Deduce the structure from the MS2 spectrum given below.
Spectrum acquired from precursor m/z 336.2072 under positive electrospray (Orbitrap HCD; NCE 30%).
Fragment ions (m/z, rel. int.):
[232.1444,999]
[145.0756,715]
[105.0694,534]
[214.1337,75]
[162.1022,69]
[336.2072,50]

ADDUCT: [M+H]+
FORMULA: C21H25N3O
SMILES: CC(C)C(=O)NCCc1nc2ccccc2n1C(C)c1ccccc1
